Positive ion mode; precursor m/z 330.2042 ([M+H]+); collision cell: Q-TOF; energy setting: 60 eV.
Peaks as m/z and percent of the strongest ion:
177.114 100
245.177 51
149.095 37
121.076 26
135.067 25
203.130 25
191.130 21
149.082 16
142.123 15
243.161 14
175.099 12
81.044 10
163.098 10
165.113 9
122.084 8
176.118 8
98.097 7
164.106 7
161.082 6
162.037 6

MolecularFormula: C16H23N7O
Structure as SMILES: OC1(Cn2ccnn2)CCCN(c2cc(N3CCCC3)ncn2)C1
